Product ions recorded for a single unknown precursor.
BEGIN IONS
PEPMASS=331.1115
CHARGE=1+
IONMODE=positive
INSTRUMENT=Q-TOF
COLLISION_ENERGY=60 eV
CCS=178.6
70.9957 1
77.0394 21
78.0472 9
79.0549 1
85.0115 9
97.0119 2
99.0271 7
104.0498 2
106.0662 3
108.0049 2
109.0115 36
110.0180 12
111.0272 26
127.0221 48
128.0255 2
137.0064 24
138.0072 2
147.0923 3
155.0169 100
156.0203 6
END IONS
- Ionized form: [M+H]+
- What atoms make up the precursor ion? C17H19N2O3S+
- What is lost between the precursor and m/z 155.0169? C10H12N2O
- Elemental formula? C17H18N2O3S
- Functional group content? carboxylic acid; lactam; tertiary amine; benzene ring; piperazine; thiophene
- In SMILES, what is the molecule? Cc1sc(C(=O)O)cc1CN1CCNC(=O)C1c1ccccc1
- Which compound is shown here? 5-methyl-4-[(3-oxo-2-phenylpiperazin-1-yl)methyl]thiophene-2-carboxylic acid
